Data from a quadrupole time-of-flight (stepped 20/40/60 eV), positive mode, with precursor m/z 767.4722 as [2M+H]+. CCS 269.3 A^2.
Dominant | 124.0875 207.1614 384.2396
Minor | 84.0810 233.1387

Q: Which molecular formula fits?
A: C21H29N5O2
Q: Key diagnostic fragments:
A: 84.0810 = tetrahydropyridinium (piperidine type)
Q: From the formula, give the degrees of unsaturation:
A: 10
Q: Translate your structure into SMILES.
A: CCOc1cccc(CNC(=O)N2CCCCC2c2nnc3n2CCCC3)c1
